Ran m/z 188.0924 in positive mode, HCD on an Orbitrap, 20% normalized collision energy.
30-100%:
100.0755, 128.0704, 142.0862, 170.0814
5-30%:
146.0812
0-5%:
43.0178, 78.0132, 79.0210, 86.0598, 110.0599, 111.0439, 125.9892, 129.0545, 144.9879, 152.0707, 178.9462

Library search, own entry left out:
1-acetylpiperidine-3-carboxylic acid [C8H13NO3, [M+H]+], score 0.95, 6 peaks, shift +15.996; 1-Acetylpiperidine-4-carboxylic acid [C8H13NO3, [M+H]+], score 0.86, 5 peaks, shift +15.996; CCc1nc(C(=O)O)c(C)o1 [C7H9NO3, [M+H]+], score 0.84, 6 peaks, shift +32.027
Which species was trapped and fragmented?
[M+H]+
Candidate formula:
C8H13NO4
Predicted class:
Medium-chain keto acids and derivatives
Moieties:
carboxylic acid; amide; ketone
Annotated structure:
CC(=O)NC(C)C(=O)CCC(=O)O
Q: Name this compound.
Alaremycin 2
